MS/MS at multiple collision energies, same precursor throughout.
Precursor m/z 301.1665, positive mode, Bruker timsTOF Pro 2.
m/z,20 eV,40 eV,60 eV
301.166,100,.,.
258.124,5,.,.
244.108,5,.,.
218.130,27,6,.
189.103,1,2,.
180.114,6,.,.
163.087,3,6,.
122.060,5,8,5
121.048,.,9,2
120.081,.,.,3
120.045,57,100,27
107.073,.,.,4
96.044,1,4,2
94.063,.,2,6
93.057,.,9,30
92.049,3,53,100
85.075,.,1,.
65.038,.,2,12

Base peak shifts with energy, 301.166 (C16H21N4O2+) first, then 92.049 (C6H6N+) at the top of the ramp.
1. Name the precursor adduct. [M+H]+
2. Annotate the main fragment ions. 218.130 C12H16N3O+, 120.045 C7H6NO+, 93.057 C6H7N+, 92.049 C6H6N+, 65.038 C5H5+
3. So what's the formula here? C16H20N4O2
4. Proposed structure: Cc1ccc(C(=O)N2CCN(Cc3cc(C)no3)CC2)cn1
